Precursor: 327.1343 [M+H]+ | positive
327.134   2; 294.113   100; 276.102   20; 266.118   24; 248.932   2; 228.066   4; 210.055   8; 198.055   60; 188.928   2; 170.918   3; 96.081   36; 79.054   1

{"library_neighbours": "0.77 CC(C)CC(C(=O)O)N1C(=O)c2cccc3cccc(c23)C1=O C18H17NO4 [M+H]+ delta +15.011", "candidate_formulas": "C10H20ClFN6O3 (+0.2 ppm), C18H18N2O4 (+1.1 ppm), C11H24ClN4O3P (-1.3 ppm), C19H14N6 (-3.0 ppm), C14H22F3O3P (+3.5 ppm); 23 CHNOPSFCl formulas within 5 ppm", "formula": "C18H18N2O4", "fragments": "294.113 C18H16NO3+; 276.102 C18H14NO2+; 266.118 C17H16NO2+; 198.055 C12H8NO2+; 96.081 C6H10N+", "rdbe": "11", "smiles": "O=C(CCCCCN1C(=O)c2cccc3cccc(c23)C1=O)NO", "name": "scriptaid", "instrument": "Orbitrap ID-X", "collision_energy": "NCE 20"}
